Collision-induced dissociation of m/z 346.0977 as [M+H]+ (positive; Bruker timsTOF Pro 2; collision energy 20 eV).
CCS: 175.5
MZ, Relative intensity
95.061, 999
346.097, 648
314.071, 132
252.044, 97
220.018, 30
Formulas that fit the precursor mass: C10H19NO12 (-0.9 ppm), C15H15N5O3S (+2.5 ppm), C12H21F2NO4S2 (+7.0 ppm); 87 CHNOPSFCl formulas within 10 ppm. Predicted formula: C15H15N5O3S. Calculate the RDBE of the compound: 11. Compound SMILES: COC(=O)c1cc(C)nc2nc(SCCc3cn[nH]c3)[nH]c(=O)c12. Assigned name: methyl 7-methyl-4-oxo-2-{[2-(1H-pyrazol-4-yl)ethyl]sulfanyl}-3H,4H-pyrido[2,3-d]pyrimidine-5-carboxylate.
